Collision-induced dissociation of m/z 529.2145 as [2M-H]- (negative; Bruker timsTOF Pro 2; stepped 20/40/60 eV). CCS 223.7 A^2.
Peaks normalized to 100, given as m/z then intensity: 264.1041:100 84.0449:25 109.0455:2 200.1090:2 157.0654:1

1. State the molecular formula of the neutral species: C14H16FNO3
2. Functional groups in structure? carboxylic acid, amide, benzene ring, aryl fluoride
3. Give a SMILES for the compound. CC(Cc1ccccc1F)NC(=O)C1(C(=O)O)CC1
